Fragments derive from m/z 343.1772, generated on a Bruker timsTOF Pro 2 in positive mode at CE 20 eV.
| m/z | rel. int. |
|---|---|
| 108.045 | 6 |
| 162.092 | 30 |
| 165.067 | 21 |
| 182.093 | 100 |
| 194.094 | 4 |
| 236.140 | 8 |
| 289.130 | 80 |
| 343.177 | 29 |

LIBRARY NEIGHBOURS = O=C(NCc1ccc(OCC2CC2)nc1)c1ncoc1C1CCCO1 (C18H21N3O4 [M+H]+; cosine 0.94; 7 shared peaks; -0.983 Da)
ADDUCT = [M+H]+
CANDIDATE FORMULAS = C18H22N4O3 (+2.1 ppm), C15H28F2O4S (+6.7 ppm), C16H32Cl2O3 (-8.6 ppm), C14H18N10O (+10.0 ppm); 47 CHNOPSFCl formulas within 10 ppm
FORMULA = C18H22N4O3
PRECURSOR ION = C18H23N4O3+
GROUPS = amide; pyridine; pyrazole
SMILES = Cc1c(C(=O)NCc2ccc(OCC3CC3)nc2)nn2c1OCCC2
